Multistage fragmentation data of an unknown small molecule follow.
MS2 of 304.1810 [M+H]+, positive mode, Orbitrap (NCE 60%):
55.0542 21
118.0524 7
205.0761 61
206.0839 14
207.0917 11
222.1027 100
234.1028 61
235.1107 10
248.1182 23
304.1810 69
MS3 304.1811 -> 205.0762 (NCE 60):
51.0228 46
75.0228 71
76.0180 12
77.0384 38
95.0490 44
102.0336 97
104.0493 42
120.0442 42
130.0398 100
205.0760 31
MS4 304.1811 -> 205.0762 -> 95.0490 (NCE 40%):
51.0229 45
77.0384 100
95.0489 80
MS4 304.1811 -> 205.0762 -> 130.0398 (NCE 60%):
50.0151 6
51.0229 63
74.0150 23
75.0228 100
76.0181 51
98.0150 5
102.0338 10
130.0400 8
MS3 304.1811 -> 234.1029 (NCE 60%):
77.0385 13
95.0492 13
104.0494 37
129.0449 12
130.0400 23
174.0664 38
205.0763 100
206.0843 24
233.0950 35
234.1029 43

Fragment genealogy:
C20H22N3+ -(C6H13N)-> C14H9N2+
C20H22N3+ -(C5H10)-> C15H12N3+
Question: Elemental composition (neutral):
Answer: C20H21N3
Question: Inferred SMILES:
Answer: n1c(-c2ccccc2)nc2ccccc2c1N1CCCCC1C
